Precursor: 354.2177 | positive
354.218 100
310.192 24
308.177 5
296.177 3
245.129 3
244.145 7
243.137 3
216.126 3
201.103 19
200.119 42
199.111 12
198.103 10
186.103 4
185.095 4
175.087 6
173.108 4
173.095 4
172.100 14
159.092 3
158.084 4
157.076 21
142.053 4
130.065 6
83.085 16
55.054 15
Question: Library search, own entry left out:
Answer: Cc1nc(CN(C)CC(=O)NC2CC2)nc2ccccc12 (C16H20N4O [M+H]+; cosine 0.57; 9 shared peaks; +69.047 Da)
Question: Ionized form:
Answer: [M+H]+
Question: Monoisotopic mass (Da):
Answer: 353.2103
Question: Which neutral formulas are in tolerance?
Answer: C21H27N3O2 (+0.3 ppm), C13H29ClFN7O (-0.5 ppm), C14H27N9S (-1.7 ppm), C20H32ClNO2 (-4.9 ppm); 16 CHNOPSFCl formulas within 5 ppm
Question: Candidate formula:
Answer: C21H27N3O2
Question: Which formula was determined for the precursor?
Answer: C21H28N3O2+
Question: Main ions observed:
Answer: 310.192 C19H24N3O+; 200.119 C12H14N3+; 157.076 C10H9N2+
Question: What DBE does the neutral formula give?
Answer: 10
Question: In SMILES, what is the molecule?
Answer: Cc1cc(N2CCOCC2)nc2ccc(NC(=O)C3CCCCC3)cc12
Question: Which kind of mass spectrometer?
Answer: Orbitrap ID-X
Question: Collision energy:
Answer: NCE 20/60/75 merged
